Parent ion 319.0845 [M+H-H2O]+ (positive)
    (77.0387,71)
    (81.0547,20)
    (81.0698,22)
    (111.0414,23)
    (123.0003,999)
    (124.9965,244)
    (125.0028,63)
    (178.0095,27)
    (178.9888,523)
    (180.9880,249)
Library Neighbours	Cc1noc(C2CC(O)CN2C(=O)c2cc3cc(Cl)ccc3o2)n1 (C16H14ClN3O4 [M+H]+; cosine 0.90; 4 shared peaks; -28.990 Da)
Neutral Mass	336.0877
Candidate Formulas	C16H17ClN2O4 (+0.3 ppm), C11H14F2N4O6 (-1.0 ppm), C14H13FN4O5 (+2.4 ppm), C14H22ClO5P (-4.6 ppm); 97 CHNOPSFCl formulas within 10 ppm
Formula	C16H17ClN2O4
Fragments	178.9888 C9H4ClO2+; 123.0003 C7H4Cl+; 77.0387 C6H5+
Smiles	NC(=O)CC1(O)CCCN(C(=O)c2cc3cc(Cl)ccc3o2)C1
Instrument	Bruker timsTOF Pro 2
Collision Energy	60 eV
Ccs	172.5
